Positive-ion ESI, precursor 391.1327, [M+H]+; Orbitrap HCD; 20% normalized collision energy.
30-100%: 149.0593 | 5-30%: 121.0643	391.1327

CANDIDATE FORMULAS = C18H28FO2PS2 (+0.5 ppm), C13H21F3N2O8 (+1.1 ppm), C19H22N2O5S (+1.2 ppm), C12H17ClF2N10O (+2.8 ppm); 72 CHNOPSFCl formulas within 5 ppm
FORMULA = C19H22N2O5S
PRECURSOR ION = C19H23N2O5S+
SMILES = CCOc1ccccc1C(=O)Nc1cc(N2CCCS2(=O)=O)ccc1OC
